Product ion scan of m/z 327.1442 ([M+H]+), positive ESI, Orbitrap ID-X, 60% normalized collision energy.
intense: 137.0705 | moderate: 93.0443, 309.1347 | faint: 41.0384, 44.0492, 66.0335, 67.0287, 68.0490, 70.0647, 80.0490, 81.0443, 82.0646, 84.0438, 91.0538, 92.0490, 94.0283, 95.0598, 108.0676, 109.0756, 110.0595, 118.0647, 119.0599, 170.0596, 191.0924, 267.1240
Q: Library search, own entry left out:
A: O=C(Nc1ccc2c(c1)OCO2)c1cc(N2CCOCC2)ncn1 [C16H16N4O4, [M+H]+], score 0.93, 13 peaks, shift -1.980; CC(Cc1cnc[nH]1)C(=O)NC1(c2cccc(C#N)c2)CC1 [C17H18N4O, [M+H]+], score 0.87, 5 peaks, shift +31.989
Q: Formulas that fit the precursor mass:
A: C16H22O7 (+1.1 ppm), C13H23FO8 (-2.4 ppm), C17H18N4O3 (-3.0 ppm), C7H19ClF4N8 (+3.6 ppm); 23 CHNOPSFCl formulas within 5 ppm
Q: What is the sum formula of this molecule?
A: C17H18N4O3
Q: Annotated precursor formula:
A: C17H19N4O3+
Q: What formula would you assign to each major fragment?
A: 309.1347 C17H17N4O2+
Q: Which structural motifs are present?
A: amide; ketone; benzene ring; morpholine; pyrimidine
Q: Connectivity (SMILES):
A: c1cc(C(C)=O)ccc1NC(=O)c1cc(N2CCOCC2)ncn1
